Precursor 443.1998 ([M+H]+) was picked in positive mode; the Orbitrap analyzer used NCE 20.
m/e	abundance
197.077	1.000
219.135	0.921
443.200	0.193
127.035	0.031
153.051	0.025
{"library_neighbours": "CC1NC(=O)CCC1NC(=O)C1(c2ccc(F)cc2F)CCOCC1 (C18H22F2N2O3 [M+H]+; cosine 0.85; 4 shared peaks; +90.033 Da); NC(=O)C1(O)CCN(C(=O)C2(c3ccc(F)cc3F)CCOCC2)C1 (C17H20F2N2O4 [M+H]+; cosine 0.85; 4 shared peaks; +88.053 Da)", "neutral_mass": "442.1929", "candidate_formulas": "C22H24F2N6O2 (-0.8 ppm), C26H32Cl2N2 (-3.9 ppm), C20H23F5N6 (+4.7 ppm); 90 CHNOPSFCl formulas within 5 ppm", "formula": "C22H24F2N6O2", "smiles": "CC1CN(C(=O)C2(c3ccc(F)cc3F)CCOCC2)CCN1c1nccn2cnnc12"}
